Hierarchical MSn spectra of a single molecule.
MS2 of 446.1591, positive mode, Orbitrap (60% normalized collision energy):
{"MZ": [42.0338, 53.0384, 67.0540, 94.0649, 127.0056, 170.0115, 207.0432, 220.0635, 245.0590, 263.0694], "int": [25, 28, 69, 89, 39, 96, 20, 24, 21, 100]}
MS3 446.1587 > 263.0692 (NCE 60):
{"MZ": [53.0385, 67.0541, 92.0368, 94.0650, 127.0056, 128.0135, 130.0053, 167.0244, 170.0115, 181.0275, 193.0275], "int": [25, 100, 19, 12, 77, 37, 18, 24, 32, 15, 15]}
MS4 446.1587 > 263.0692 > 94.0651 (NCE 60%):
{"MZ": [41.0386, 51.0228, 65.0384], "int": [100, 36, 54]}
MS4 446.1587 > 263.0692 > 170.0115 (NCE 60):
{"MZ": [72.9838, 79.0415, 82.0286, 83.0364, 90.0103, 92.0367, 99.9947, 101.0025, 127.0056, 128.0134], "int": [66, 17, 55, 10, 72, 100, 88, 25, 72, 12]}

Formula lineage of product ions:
C21H25ClN5O4+ -(C9H13NO3)-> C12H12ClN4O+ -(C6H4ClN3O)-> C6H8N+
Adduct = [M+H]+
Formula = C21H24ClN5O4
Smiles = C1CCC(C(=O)Nc2cc(OC)c(OC)c(OC)c2)CN1c1nnc2ccc(Cl)cn12
Name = 1-{6-CHLORO-[1,2,4]TRIAZOLO[4,3-A]PYRIDIN-3-YL}-N-(3,4,5-TRIMETHOXYPHENYL)PIPERIDINE-3-CARBOXAMIDE
